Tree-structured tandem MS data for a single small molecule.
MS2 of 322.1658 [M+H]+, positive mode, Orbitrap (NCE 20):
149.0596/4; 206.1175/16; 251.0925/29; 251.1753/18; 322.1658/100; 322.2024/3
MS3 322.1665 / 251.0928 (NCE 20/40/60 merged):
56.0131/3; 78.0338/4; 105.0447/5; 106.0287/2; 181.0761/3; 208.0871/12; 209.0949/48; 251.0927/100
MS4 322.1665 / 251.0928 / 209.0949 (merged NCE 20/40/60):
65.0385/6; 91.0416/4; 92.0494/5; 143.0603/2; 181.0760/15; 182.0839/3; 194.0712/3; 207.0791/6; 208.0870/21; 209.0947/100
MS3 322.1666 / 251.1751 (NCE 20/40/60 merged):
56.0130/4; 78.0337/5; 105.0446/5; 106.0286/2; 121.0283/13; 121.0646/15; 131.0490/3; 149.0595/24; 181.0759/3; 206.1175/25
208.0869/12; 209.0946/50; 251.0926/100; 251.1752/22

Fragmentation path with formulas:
C18H20N5O+, minus C4H9N gives C14H11N4O+, minus CNO gives C13H11N3+
Question: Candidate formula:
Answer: C18H19N5O
Question: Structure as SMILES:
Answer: O=C(NCc1ccc(-n2cnc3ccccc32)nc1)NC1CCC1
